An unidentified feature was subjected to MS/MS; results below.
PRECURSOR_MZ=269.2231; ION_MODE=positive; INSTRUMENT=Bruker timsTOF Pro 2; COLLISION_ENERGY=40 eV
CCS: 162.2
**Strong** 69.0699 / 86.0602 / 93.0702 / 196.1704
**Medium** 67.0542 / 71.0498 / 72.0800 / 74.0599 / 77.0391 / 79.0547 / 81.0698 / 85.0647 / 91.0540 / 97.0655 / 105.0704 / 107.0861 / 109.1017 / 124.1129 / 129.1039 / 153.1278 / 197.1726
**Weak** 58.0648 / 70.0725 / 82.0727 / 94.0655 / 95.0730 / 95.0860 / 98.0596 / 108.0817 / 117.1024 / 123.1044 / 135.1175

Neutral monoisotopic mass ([M+H]+): 269.2231 - 1.0073 = 268.2158 Da
Even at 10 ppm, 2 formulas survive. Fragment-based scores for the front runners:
C15H28N2O2 +2.8 ppm, 85%
C8H25FN8O +8.5 ppm, 19%
Scoring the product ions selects C15H28N2O2 (mass error +2.8 ppm, RDBE 3).
My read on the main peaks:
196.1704 C12H22NO+, loss of C3H7NO
107.0861 C8H11+, loss of C7H18N2O2
93.0702 C7H9+, loss of C8H20N2O2
86.0602 C4H8NO+, loss of C11H21NO
79.0547 C6H7+, loss of C9H22N2O2
77.0391 C6H5+, loss of C9H24N2O2
74.0599 C3H8NO+, loss of C12H21NO
69.0699 C5H9+, loss of C10H20N2O2
67.0542 C5H7+, loss of C10H22N2O2
Top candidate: N-methyl-3-[methyl({[1-(oxan-2-yl)cyclobutyl]methyl})amino]propanamide, C15H28N2O2, SMILES CNC(=O)CCN(C)CC1(C2CCCCO2)CCC1
The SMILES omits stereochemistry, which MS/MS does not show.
